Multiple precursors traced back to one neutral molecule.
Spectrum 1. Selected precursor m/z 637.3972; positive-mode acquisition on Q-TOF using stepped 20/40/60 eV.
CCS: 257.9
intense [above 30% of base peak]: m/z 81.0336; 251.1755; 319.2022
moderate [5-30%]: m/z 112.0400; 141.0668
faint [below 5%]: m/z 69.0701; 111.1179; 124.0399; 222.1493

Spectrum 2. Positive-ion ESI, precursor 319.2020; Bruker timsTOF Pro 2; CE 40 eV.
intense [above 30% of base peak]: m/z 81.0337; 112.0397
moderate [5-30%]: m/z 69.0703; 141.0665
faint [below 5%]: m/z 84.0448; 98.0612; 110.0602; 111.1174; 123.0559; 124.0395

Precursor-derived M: 318.1950 from 637.3972 as [2M+H]+; 318.1947 from 319.2020 as [M+H]+.
FORMULA	C18H26N2O3
FRAGMENTS	from the [M+H]+ precursor, 141.0665 C6H9N2O2+, 112.0397 C5H6NO2+, 81.0337 C5H5O+, 69.0703 C5H9+
NAME	N-cyclooctyl-1-[(furan-2-yl)methyl]-5-oxopyrrolidine-3-carboxamide
SMILES	O=C(NC1CCCCCCC1)C1CC(=O)N(Cc2ccco2)C1
